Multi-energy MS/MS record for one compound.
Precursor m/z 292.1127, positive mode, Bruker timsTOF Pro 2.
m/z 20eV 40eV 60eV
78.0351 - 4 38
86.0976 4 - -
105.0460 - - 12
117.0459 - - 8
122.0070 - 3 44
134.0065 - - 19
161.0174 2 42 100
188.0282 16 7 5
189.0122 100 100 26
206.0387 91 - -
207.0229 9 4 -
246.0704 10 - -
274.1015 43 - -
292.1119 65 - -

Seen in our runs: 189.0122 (C9H5N2OS+) tops the low-energy scan, 161.0174 (C8H5N2S+) tops the high-energy scan.
Q: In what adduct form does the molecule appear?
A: [M+H]+
Q: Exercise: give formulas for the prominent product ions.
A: 274.1015 C14H16N3OS+, 246.0704 C12H12N3OS+, 206.0387 C9H8N3OS+, 189.0122 C9H5N2OS+, 188.0282 C9H6N3S+, 161.0174 C8H5N2S+, 78.0351 C5H4N+
Q: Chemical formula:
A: C14H17N3O2S
Q: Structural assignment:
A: CCC(CCO)NC(=O)c1csc(-c2ccccn2)n1
